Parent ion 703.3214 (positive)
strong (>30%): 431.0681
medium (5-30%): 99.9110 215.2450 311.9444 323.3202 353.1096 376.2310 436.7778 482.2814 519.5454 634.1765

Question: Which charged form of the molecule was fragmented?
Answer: [2M+Na]+
Question: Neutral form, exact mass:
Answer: 340.1648
Question: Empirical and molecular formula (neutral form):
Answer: C17H20N6O2
Question: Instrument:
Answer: Bruker timsTOF Pro 2
Question: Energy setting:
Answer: 20 eV
Question: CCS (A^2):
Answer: 239.9
